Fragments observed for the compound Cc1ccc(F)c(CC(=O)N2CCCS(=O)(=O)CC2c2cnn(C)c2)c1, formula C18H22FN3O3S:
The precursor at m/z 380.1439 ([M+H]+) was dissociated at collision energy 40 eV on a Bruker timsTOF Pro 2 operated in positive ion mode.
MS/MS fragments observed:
strong (>30%): 123.061 [C8H8F+] 171.023 213.070
medium (5-30%): 107.061 109.077 122.028 [C3H8NO2S+] 148.044 [C5H10NO2S+] 230.097
